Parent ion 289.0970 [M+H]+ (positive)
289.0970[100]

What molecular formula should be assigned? C18H12N2O2
MS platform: Orbitrap ID-X
Energy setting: NCE 20
